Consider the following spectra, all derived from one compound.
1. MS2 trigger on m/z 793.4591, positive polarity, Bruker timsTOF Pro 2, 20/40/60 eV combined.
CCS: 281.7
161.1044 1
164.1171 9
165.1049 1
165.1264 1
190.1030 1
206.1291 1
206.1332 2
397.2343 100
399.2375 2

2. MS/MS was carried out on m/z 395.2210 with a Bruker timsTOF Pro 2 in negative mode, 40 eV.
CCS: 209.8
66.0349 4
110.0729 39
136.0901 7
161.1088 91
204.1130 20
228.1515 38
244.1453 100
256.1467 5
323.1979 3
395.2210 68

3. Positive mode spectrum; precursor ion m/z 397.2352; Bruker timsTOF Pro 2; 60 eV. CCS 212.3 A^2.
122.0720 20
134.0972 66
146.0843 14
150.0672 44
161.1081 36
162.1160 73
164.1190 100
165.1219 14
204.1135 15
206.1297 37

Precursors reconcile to 396.2259 from 793.4591 as [2M+H]+; 396.2283 from 395.2210 as [M-H]-; 396.2279 from 397.2352 as [M+H]+.
FORMULA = C21H28N6O2
FRAGMENTS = from the [M+H]+ precursor, 206.1297 C11H16N3O+; 164.1190 C9H14N3+; 162.1160 C10H14N2+; 161.1081 C10H13N2+; 150.0672 C7H8N3O+
SMILES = Cc1cc(N2CCCC(NC(=O)c3ccnc(N4CCC(C)C4)c3)C2=O)n(C)n1
NAME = N-[1-(1,3-dimethyl-1H-pyrazol-5-yl)-2-oxopiperidin-3-yl]-2-(3-methylpyrrolidin-1-yl)pyridine-4-carboxamide
